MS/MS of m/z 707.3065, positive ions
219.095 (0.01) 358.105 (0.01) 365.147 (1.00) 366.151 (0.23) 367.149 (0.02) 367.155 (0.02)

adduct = [2M+Na]+
formula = C19H22N2O4
instrument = Bruker timsTOF Pro 2
collision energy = 40 eV
ccs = 255.4
